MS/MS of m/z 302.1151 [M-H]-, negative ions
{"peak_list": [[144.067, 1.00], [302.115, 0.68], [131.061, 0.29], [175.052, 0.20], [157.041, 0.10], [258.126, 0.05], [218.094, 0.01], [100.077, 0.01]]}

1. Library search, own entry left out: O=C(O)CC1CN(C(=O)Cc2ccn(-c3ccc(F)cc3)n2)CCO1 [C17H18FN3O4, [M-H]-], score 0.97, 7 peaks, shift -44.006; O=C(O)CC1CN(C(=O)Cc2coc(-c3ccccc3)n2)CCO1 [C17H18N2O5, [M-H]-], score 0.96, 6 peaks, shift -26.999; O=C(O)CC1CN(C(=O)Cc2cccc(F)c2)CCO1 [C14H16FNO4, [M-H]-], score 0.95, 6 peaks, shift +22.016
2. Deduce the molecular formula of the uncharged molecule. C15H17N3O4
3. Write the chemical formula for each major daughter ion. 157.041 C9H5N2O-, 144.067 C6H10NO3-, 131.061 C8H7N2-
4. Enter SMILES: O=C(O)CC1CN(C(=O)Cc2cn3ccccc3n2)CCO1
5. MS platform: Bruker timsTOF Pro 2
6. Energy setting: 20 eV
7. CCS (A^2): 168.4
